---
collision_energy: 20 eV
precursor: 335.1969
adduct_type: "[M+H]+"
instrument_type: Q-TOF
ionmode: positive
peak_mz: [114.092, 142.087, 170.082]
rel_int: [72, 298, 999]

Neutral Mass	334.1893
Candidate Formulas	C18H26N2O4 (+1.1 ppm), C11H23F5N6 (-2.4 ppm), C13H27ClN6O2 (+3.7 ppm), C16H25F3N2O2 (+8.4 ppm), C15H30N2O4S (-9.0 ppm); 28 CHNOPSFCl formulas within 10 ppm
Formula	C18H26N2O4
Fragments	170.082 C8H12NO3+, 142.087 C7H12NO2+, 114.092 C6H12NO+
Smiles	CCOc1cccc(CCNC(=O)CN2CCCCC(O)C2=O)c1
